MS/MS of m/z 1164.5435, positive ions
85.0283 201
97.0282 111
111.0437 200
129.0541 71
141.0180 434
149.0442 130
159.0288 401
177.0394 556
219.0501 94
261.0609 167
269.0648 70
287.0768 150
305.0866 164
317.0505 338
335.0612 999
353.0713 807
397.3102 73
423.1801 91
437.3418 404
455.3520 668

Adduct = [M+NH4]+
Formula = C54H82O26
Precursor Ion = C54H86NO26+
Fragments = 455.3520 C30H47O3+, 437.3418 C30H45O2+, 305.0866 C12H17O9+, 287.0768 C12H15O8+, 261.0609 C10H13O8+, 111.0437 C6H7O2+, 97.0282 C5H5O2+, 85.0283 C4H5O2+
Class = Prenol lipids / Terpene glycosides
Smiles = CC1OC(OC2C(OC3C(OC4C(OC5CCC6(C)C(CCC7(C)C6CC=C6C8CC(C)(C(=O)O)CCC8(C)CCC67C)C5(C)CO)OC(C(=O)O)C(O)C4O)OC(C(=O)O)C(O)C3O)OC(C(=O)O)C(O)C2O)C(O)C(O)C1O
Instrument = Orbitrap ID-X
Collision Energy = NCE 20
